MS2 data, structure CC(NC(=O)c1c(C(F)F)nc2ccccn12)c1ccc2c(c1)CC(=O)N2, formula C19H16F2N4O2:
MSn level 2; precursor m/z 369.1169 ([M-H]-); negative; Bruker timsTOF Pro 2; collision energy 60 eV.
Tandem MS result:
147.036 100 C8H4FN2-
158.061 91 C10H8NO-
127.030 27 C8H3N2-
167.043 22 C8H5F2N2-
157.053 12
CCS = 190.3
